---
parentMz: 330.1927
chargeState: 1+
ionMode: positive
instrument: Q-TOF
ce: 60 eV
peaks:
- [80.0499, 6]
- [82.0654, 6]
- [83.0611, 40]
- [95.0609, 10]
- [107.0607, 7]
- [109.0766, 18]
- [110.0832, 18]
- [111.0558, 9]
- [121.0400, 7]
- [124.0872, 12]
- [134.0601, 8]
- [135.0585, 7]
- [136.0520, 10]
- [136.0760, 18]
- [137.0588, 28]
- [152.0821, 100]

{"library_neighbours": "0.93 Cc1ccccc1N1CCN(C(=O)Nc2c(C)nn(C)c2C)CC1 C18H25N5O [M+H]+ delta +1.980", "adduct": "[M+H]+", "candidate_formulas": "C17H23N5O2 (+0.8 ppm), C15H22F3N5 (+8.2 ppm), C14H27N5O2S (-9.5 ppm); 26 CHNOPSFCl formulas within 10 ppm", "formula": "C17H23N5O2", "fragments": "152.0821 C7H10N3O+; 136.0760 C8H10NO+; 110.0832 C6H10N2+; 109.0766 C6H9N2+; 83.0611 C4H7N2+", "smiles": "c1(N2CCN(C(=O)Nc3c(C)nn(C)c3C)CC2)cccc(O)c1"}
